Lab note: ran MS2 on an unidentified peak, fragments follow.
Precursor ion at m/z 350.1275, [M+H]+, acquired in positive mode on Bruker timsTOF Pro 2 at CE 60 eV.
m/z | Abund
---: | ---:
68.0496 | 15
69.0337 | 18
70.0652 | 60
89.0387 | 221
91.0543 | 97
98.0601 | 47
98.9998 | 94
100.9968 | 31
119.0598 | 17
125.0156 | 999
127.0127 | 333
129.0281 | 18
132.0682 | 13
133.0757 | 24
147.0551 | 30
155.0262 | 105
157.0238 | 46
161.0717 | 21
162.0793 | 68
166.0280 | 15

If [M+H]+ is correct, the neutral compound is 350.1275 - 1.0073 = 349.1202 Da.
Accurate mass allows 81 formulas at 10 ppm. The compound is C17H20ClN3O3 (+2.6 ppm, 9 rings plus double bonds).
Working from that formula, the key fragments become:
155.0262 C8H8ClO+, loss of C9H13N3O2
125.0156 C7H6Cl+, loss of C10H15N3O3; chlorobenzyl
98.9998 C5H4Cl+, loss of C12H17N3O3
98.0601 C5H8NO+, loss of C12H13ClN2O2
91.0543 C7H7+, loss of C10H14ClN3O3; benzyl/tropylium
89.0387 C7H5+, loss of C10H16ClN3O3
70.0652 C4H8N+, loss of C13H13ClN2O3; pyrrolinium (proline/pyrrolidine immonium)
Bond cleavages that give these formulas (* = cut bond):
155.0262 *Cc1cc(Cl)ccc1OC
125.0156 *Cc1cc(Cl)ccc1*
70.0652 *C1CCN(*)C1
Here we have 1-(3-{3-[(5-chloro-2-methoxyphenyl)methyl]-1,2,4-oxadiazol-5-yl}pyrrolidin-1-yl)propan-1-one, C17H20ClN3O3, whose SMILES is CCC(=O)N1CCC(c2nc(Cc3cc(Cl)ccc3OC)no2)C1.
